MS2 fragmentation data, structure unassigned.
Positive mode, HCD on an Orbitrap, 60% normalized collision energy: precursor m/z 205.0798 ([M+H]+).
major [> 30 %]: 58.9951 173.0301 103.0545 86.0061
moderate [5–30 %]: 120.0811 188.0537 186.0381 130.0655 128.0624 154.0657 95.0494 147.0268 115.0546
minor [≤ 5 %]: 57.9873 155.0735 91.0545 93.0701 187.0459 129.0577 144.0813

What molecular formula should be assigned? C11H12N2S
Predicted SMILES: NC(Cc1ccccc1)c1nccs1
